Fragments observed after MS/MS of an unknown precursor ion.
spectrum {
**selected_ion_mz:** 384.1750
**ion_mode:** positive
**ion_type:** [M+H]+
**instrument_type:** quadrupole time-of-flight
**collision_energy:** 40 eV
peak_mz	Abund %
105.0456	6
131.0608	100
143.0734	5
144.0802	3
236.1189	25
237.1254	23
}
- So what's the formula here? C21H25N3O2S
- Does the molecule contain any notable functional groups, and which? aniline nitrogen; benzene ring; pyridine; imidazole
- Connectivity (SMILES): O=S(=O)(Cc1cccc(NCc2cn3ccccc3n2)c1)C1CCCCC1
- Molecule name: 3-[(cyclohexanesulfonyl)methyl]-N-({imidazo[1,2-a]pyridin-2-yl}methyl)aniline
